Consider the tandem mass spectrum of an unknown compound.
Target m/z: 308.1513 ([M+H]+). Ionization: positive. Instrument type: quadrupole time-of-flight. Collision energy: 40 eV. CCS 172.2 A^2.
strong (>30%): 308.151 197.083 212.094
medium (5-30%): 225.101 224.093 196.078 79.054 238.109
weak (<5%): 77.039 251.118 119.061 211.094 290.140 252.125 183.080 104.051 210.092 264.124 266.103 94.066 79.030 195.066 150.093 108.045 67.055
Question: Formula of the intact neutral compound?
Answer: C17H17N5O
Question: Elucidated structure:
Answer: c1ccc(-c2nnc3ccc(NC4CC5CCC4O5)nn23)cc1
